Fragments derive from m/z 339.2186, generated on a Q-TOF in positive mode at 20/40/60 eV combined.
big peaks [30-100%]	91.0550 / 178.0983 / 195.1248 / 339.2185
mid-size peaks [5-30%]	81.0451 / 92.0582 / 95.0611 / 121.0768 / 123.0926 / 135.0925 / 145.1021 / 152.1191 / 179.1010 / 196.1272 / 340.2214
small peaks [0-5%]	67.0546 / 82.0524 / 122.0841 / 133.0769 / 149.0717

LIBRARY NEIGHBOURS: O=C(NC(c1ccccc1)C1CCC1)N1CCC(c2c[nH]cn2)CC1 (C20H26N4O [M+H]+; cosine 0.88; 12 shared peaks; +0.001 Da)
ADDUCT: [M+H]+
CANDIDATE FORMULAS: C20H26N4O (+2.0 ppm), C10H24F2N10O (+3.1 ppm), C20H34S2 (+3.3 ppm), C16H34O5S (-4.1 ppm), C20H31FOS (+9.9 ppm); 25 CHNOPSFCl formulas within 10 ppm
FORMULA: C20H26N4O
PRECURSOR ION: C20H27N4O+
FRAGMENTS: 195.1248 C9H15N4O+, 178.0983 C9H12N3O+, 152.1191 C8H14N3+, 123.0926 C7H11N2+, 91.0550 C7H7+
SMILES: O=C(NC(c1ccccc1)C1CCC1)N1CCCC(c2ncc[nH]2)C1
